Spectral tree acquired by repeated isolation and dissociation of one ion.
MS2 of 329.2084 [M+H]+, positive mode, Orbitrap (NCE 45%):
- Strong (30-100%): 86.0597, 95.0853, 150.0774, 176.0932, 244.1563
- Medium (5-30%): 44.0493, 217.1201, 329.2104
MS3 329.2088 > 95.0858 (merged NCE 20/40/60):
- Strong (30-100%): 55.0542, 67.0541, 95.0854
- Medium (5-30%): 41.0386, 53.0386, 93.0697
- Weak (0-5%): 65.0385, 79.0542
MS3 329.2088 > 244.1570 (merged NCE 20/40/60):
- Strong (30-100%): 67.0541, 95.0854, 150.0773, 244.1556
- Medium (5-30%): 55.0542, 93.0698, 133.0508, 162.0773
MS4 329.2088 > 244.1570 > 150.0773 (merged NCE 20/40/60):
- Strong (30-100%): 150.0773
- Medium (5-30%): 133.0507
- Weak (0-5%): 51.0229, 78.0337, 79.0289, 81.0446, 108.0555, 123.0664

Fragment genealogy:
C17H25N6O+ -(C10H14N6O)-> C7H11+
FORMULA: C17H24N6O
SMILES: CC(=O)N1CCN(c2ncnc3c2cnn3C)CC12CCCCC2
NAME: 1-(4-{1-methyl-1H-pyrazolo[3,4-d]pyrimidin-4-yl}-1,4-diazaspiro[5.5]undecan-1-yl)ethan-1-one
